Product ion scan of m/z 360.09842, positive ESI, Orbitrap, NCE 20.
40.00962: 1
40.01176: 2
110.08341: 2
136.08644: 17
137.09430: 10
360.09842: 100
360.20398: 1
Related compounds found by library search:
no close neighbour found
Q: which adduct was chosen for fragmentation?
[M+H]+
Give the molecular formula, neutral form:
C15H16F3N3O2S
Inferred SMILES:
O=S(=O)(Nc1cnn2c1CCCC2)c1ccc(CC(F)(F)F)cc1
